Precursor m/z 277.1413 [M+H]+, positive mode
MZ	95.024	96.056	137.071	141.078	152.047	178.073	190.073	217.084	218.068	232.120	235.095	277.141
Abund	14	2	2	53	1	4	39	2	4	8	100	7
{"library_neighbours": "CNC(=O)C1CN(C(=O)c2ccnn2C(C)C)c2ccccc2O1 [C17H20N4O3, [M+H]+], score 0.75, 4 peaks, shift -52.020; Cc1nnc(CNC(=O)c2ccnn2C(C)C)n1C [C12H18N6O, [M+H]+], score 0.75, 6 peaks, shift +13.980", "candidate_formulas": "C14H19F3O2 (+1.1 ppm), C12H16N6O2 (+2.0 ppm), C12H24N2OS2 (+3.7 ppm), C11H21ClN4O2 (-4.6 ppm), C7H16F4N6O (+6.7 ppm); 20 CHNOPSFCl formulas within 10 ppm", "formula": "C12H16N6O2", "precursor_ion": "C12H17N6O2+", "fragments": "235.095 C9H11N6O2+; 232.120 C11H14N5O+; 190.073 C8H8N5O+; 141.078 C5H9N4O+; 95.024 C4H3N2O+", "groups": "amide; pyrazole", "smiles": "CC(C)n1nccc1C(=O)Nc1cnn(CC(N)=O)c1", "name": "N-[1-(carbamoylmethyl)-1H-pyrazol-4-yl]-1-(propan-2-yl)-1H-pyrazole-5-carboxamide", "instrument": "Bruker timsTOF Pro 2", "collision_energy": "20 eV", "ccs": "159.1"}
